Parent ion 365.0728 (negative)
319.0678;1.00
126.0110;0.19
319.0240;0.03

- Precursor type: [M+HCOO]-
- What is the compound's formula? C16H17ClN2OS
- Determine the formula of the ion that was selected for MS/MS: C17H18ClN2O3S-
- Which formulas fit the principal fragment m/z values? 319.0678 C16H16ClN2OS-; 126.0110 C6H5ClN-
- SMILES: C(CNC(=S)Nc1cccc(Cl)c1)c1ccc(OC)cc1
- Instrument: Orbitrap ID-X
- Energy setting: merged NCE 15/20/60
